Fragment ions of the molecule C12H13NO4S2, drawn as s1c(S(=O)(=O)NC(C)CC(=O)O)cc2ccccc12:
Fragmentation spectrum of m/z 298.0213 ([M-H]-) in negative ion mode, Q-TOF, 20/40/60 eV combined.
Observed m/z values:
(77.9660, 22)(NO2S-) (133.0116, 10)(C8H5S-) (148.0228, 3) (211.9850, 100)(C8H6NO2S2-) (298.0221, 9)(C12H12NO4S2-)
CCS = 163.9
